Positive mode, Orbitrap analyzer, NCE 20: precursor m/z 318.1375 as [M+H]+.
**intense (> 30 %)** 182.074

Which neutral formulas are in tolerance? C12H17F2N5O3 (+0.9 ppm), C11H24FNO6S (-1.9 ppm), C17H20ClN3O (+2.3 ppm), C15H19N5OS (-2.5 ppm), C15H25ClNO2P (-2.9 ppm); 21 CHNOPSFCl formulas within 5 ppm
So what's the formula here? C15H19N5OS
Peak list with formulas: 182.074 C8H12N3S+
Tentative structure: c1nnc(N2CCC(COc3ccc(C4CC4)nn3)CC2)s1
